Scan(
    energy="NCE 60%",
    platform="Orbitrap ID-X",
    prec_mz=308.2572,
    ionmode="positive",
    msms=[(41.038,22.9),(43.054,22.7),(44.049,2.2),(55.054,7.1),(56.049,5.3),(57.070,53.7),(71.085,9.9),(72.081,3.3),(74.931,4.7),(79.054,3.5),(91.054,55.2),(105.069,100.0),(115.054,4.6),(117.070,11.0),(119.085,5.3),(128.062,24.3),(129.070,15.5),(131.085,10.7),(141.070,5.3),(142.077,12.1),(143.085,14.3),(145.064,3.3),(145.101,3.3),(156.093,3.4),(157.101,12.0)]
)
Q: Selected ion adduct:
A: [M+H]+
Q: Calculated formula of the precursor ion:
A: C19H34NO2+
Q: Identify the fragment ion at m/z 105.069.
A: C8H9+
Q: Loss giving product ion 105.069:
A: C11H25NO2
Q: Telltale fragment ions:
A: 91.054 = benzyl/tropylium, 57.070 = butyl cation
Q: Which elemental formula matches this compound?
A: C19H33NO2
Q: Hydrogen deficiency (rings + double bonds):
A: 4
Q: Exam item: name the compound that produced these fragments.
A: Fingolimod
Q: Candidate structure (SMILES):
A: CCCCCCCCc1ccc(CCC(N)(CO)CO)cc1
